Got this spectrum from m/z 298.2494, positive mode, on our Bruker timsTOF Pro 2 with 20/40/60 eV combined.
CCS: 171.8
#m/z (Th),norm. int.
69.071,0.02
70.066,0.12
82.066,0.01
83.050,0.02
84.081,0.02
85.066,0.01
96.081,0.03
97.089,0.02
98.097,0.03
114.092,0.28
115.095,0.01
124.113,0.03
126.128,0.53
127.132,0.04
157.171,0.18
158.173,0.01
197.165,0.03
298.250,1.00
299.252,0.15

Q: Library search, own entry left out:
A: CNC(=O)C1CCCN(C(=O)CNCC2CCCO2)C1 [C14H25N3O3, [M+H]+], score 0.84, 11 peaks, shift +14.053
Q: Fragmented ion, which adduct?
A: [M+H]+
Q: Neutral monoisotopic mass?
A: 297.2416
Q: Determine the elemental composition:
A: C16H31N3O2
Q: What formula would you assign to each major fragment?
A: 157.171 C9H21N2+; 126.128 C8H16N+; 124.113 C8H14N+; 114.092 C6H12NO+; 98.097 C6H12N+; 70.066 C4H8N+
Q: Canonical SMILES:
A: CCN1CCC(N(C)C(=O)CNCC2CCCO2)C(C)C1
Q: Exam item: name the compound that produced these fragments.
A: N-(1-ethyl-3-methylpiperidin-4-yl)-N-methyl-2-{[(oxolan-2-yl)methyl]amino}acetamide
